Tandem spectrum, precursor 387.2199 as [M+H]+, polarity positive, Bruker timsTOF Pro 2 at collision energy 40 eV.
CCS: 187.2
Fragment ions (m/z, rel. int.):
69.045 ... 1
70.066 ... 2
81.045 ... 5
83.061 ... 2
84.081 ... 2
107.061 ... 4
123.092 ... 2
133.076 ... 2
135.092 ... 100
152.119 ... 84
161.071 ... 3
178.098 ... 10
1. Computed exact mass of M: 386.2118
2. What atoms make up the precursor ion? C21H28FN4O2+
3. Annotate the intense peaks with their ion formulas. 178.098 C9H12N3O+; 161.071 C9H9N2O+; 107.061 C6H7N2+; 81.045 C4H5N2+
4. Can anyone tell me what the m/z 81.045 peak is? C4H5N2+
5. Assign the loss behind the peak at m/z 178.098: C12H16FNO
6. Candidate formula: C21H27FN4O2
7. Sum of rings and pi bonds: 10
8. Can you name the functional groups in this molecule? urea; benzene ring; piperidine; pyrazole; aryl fluoride
9. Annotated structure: O=C(NCC1(c2ccc(F)cc2)CCOCC1)N1CCCCC1c1cc[nH]n1
